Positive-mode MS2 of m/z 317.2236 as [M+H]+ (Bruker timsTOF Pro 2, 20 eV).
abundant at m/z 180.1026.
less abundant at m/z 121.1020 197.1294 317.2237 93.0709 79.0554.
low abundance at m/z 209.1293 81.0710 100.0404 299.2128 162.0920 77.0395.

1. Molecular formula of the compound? C19H28N2O2
2. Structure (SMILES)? CC(C)(C)c1cnc(CCC(=O)N2CC3(CCC3)C2C2CC2)o1
